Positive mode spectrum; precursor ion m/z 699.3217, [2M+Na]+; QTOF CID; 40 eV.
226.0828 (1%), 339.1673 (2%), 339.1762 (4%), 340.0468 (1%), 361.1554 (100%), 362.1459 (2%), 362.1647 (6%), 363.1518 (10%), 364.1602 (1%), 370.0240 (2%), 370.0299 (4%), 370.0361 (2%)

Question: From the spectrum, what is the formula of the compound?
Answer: C17H26N2O3S
